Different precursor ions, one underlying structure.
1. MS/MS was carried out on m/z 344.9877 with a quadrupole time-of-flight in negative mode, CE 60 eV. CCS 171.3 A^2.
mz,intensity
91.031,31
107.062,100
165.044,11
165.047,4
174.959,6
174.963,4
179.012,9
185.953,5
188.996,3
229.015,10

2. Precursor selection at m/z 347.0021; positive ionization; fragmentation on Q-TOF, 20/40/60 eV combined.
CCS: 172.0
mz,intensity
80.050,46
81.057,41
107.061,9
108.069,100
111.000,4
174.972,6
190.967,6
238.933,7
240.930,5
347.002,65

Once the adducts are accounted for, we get 345.9950 from 344.9877 as [M-H]-; 345.9948 from 347.0021 as [M+H]+.
- What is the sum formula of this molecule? C13H12Cl2N2O3S
- Which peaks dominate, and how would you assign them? from the [M-H]- precursor, 174.963 C6H4ClO2S-; 107.062 C6H7N2-
- Best-matching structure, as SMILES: COc1cc(Cl)c(S(=O)(=O)Nc2cccc(C)n2)cc1Cl
- Compound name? 2,5-dichloro-4-methoxy-N-(6-methylpyridin-2-yl)benzene-1-sulfonamide
